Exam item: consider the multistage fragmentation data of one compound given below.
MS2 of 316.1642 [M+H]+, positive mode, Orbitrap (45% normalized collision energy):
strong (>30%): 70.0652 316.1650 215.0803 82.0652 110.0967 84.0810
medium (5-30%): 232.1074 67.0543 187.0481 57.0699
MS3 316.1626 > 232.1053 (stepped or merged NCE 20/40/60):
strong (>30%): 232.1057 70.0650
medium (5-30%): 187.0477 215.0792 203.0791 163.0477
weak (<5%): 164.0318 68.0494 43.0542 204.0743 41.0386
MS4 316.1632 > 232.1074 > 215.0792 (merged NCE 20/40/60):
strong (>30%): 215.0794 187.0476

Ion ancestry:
C15H21F3N3O+ -(C5H8O)-> C10H13F3N3+
1. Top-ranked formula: C15H20F3N3O
2. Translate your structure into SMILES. FC(F)(F)c1ccnc(NC2CCN(C3CCOCC3)C2)c1
